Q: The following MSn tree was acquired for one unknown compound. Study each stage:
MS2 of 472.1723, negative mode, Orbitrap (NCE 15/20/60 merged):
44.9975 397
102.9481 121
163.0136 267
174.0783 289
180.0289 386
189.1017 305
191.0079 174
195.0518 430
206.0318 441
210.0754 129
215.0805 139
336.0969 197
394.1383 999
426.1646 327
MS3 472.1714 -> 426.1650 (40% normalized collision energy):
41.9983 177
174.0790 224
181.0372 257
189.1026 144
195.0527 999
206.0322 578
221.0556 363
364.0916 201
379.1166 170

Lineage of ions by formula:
C23H26N3O8- -(CH2O2)-> C22H24N3O6-
What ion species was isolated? [M+HCOO]-. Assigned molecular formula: C22H25N3O6. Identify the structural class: Benzenoids > Benzene and substituted derivatives > Benzoic acids and derivatives. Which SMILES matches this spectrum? COC(=O)c1cc(OC)c(OC)cc1NC(=O)NCCc1c[nH]c2ccc(OC)cc12. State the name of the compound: methyl 4,5-dimethoxy-2-({[2-(5-methoxy-1H-indol-3-yl)ethyl]carbamoyl}amino)benzoate.
